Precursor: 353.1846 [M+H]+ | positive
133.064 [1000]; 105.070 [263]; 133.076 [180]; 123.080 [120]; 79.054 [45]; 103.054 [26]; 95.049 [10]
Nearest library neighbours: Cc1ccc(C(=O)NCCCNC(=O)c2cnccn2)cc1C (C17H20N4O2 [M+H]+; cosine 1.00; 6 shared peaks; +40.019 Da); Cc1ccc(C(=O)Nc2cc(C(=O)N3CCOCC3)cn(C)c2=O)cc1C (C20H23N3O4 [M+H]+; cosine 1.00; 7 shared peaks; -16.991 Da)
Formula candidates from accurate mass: C16H33ClN2S2 (-0.1 ppm), C14H21FN8O2 (+0.5 ppm), C18H28ClF3O (-2.1 ppm), C21H24N2O3 (-3.9 ppm), C9H21F5N8O (+4.2 ppm); 25 CHNOPSFCl formulas within 5 ppm
Q: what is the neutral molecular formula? C21H24N2O3
Write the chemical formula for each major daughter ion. 133.064 C9H9O+; 105.070 C8H9+; 79.054 C6H7+
Top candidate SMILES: COc1ccc(N2CC(CNC(=O)c3ccc(C)c(C)c3)CC2=O)cc1
Instrument: Orbitrap ID-X
Which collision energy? NCE 60
